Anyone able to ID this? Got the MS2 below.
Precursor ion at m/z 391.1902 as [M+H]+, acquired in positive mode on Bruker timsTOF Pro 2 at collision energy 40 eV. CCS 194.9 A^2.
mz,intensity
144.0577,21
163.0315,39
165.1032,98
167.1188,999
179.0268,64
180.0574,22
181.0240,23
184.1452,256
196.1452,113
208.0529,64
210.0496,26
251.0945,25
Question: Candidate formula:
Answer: C20H27ClN4O2
Question: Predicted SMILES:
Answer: C1CCN2C(=O)N(CCNC(=O)C3CNCC3c3ccc(Cl)cc3)CC2C1
